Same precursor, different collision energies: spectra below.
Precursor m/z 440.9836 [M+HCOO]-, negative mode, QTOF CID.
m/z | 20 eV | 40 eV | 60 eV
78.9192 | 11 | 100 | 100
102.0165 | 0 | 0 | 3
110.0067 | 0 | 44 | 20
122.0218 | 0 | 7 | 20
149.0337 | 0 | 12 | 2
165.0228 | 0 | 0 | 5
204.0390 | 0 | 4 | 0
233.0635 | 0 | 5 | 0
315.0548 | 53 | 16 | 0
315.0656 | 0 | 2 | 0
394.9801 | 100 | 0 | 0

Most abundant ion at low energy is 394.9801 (C12H11BrF3N4OS-); at high energy it is 78.9192 (Br-).
Question: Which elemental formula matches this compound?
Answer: C12H12BrF3N4OS
Question: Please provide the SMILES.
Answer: Cn1ncc(C(F)(F)F)c1CNC(=O)NCc1ccc(Br)s1
